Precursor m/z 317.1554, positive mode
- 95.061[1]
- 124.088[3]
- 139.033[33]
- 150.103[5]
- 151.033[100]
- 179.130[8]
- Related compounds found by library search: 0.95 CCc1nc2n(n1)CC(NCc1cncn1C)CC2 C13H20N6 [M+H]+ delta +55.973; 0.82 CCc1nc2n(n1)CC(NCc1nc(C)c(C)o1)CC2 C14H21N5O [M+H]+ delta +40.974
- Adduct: [M+H]+
- Neutral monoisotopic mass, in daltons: 316.1470
- Candidate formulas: C12H27ClFN2O2P (-0.5 ppm), C15H20N6S (+3.5 ppm), C7H19ClF2N10 (+9.6 ppm); 41 CHNOPSFCl formulas within 10 ppm
- Formula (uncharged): C15H20N6S
- Which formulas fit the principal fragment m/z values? 179.130 C9H15N4+, 151.033 C7H7N2S+, 139.033 C6H7N2S+
- Candidate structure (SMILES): CCc1nc2n(n1)CC(NCc1c(C)nc3sccn13)CC2
- Which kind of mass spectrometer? Bruker timsTOF Pro 2
- Energy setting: 40 eV
- Collision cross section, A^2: 167.7
